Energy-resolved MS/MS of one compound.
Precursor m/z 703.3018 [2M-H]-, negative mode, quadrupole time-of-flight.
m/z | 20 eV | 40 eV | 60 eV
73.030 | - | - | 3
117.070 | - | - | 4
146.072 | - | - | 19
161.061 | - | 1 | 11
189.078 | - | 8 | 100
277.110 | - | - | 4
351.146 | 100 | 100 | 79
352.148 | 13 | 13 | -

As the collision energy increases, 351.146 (C19H19N4O3-) gives way to 189.078 (C9H9N4O-) as the dominant ion.
Question: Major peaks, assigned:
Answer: 351.146 C19H19N4O3-, 189.078 C9H9N4O-, 161.061 C10H9O2-, 146.072 C8H8N3-
Question: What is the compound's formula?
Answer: C19H20N4O3
Question: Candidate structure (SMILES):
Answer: Cc1cc2ncc(C(=O)NC(c3ccccc3)C(C)C(=O)O)c(C)n2n1
